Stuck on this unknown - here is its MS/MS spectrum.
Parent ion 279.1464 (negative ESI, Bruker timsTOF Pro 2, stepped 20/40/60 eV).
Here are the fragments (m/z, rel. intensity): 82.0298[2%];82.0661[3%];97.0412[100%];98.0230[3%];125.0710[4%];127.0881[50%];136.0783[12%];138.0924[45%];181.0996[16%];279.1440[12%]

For [M-H]- the neutral molecule weighs 279.1464 + 1.0073 = 280.1537.
Candidate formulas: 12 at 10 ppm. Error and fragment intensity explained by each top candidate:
C13H20N4O3 +0.5 ppm, 100%
C8H21ClN8O +3.5 ppm, 94%
C10H21FN4O4 -3.6 ppm, 100%
C11H19F3N4O +9.2 ppm, 93%
Coverage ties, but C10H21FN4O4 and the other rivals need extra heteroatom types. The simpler C13H20N4O3 is right (+0.5 ppm; RDBE 6).
Working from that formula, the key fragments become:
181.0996 C9H13N2O2-, loss of C4H6N2O
138.0924 C8H12NO-, loss of C5H7N3O2
136.0783 C8H10NO-, loss of C5H9N3O2
127.0881 C6H11N2O-, loss of C7H8N2O2
125.0710 C6H9N2O-, loss of C7H10N2O2
97.0412 C4H5N2O-, loss of C9H14N2O2
Assign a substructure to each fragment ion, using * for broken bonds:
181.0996 *C(=O)CCN1CCCCC1C(N)=O
127.0881 *N1CCCCC1C(N)=O
125.0710 *N1CCCCC1C(N)=O
97.0412 *Nc1cc(C)on1
So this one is 1-{2-[(5-methyl-1,2-oxazol-3-yl)carbamoyl]ethyl}piperidine-2-carboxamide, C13H20N4O3, with SMILES Cc1cc(NC(=O)CCN2CCCCC2C(N)=O)no1.
